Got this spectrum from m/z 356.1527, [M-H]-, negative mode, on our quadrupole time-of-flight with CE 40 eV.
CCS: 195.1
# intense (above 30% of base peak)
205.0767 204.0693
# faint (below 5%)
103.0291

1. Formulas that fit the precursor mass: C11H28N5O4PS (0.0 ppm), C21H19N5O (+2.8 ppm), C18H25F2NO2S (+7.2 ppm); 50 CHNOPSFCl formulas within 10 ppm
2. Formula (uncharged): C21H19N5O
3. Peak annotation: 205.0767 C14H9N2-, 204.0693 C14H8N2-
4. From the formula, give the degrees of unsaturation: 15
5. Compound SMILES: n1c(-c2cccnc2)cc(C(=O)NC(C)Cn2cccn2)c2ccccc12
